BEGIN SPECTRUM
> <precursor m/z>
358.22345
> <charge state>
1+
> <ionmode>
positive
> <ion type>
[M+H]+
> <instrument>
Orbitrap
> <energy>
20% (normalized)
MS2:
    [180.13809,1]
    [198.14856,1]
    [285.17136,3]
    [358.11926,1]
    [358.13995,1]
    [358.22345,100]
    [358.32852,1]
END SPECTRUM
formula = C19H27N5O2
rdbe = 9
groups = amide, nitrile, piperidine, pyrimidine
smiles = CCc1nc(C#N)cc(N2CCC(C3CCC(C(=O)N(C)C)O3)CC2)n1
